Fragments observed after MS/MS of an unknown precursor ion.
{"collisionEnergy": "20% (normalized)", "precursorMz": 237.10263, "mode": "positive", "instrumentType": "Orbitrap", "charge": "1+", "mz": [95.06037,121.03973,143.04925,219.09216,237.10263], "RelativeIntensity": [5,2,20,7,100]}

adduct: [M+H]+
formula: C15H12N2O
groups: benzene ring
smiles: O=C1N=C2C=CC=CN2C12Cc1ccccc1C2
